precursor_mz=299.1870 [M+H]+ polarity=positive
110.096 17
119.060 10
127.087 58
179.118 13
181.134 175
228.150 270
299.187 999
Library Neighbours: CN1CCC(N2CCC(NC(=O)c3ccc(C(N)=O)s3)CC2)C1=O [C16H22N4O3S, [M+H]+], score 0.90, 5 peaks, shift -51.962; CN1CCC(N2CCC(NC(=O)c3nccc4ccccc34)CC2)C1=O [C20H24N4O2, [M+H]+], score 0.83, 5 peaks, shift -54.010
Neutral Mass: 298.1794
Candidate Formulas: C17H22N4O (+1.2 ppm), C13H27FO6 (+1.9 ppm), C14H23FN4O2 (-2.6 ppm), C9H26N6O3S (+3.4 ppm), C16H27ClN2O (-4.9 ppm); 8 CHNOPSFCl formulas within 5 ppm
Formula: C17H22N4O
Fragments: 228.150 C14H18N3+, 181.134 C10H17N2O+, 127.087 C6H11N2O+
Smiles: CN1CCC(N2CCC(c3c[nH]c4ncccc34)CC2)C1=O
Instrument: Orbitrap ID-X
Collision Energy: 20% (normalized)
